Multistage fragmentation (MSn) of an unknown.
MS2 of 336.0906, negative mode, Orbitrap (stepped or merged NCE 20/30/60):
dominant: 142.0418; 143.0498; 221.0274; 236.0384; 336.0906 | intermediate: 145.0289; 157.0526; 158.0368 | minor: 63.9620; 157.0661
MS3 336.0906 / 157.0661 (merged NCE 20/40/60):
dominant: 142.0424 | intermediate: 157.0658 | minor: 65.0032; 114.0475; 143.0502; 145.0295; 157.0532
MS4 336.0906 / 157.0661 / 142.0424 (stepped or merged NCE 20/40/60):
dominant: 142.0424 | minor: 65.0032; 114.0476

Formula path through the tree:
C16H18NO5S-, minus C5H9NO4S gives C11H9O-, minus CH3 gives C10H6O-
- Which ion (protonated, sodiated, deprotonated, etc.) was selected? [M-H]-
- what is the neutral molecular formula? C16H19NO5S
- Output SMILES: COc1ccc(S(=O)(=O)NC(C(=O)O)C(C)C)c2ccccc12
